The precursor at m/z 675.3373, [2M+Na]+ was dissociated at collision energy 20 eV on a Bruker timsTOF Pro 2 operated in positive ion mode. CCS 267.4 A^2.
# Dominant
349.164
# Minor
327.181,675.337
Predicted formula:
C18H22N4O2
